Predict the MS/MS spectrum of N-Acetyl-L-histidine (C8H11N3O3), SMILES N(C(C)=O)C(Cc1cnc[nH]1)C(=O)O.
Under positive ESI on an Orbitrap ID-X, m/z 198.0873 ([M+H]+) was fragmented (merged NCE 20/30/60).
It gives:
198.0877 16 C8H12N3O3+
180.0772 6 C8H10N3O2+
156.0770 32 C6H10N3O2+
152.0821 31 C7H10N3O+
110.0713 100 C5H8N3+
95.0603 7 C5H7N2+
93.0446 18 C5H5N2+
83.0602 27 C4H7N2+
